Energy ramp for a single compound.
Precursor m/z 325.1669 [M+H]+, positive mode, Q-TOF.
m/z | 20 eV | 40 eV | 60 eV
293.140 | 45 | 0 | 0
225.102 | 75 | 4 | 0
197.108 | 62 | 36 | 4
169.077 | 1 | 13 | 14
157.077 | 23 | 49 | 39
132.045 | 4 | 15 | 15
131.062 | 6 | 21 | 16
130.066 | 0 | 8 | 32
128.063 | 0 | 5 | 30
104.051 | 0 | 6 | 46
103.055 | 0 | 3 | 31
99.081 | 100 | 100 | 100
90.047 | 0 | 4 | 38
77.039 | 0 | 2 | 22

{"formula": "C18H20N4O2", "smiles": "COC1(c2noc(C(c3ccccc3)n3cccn3)n2)CCCC1"}
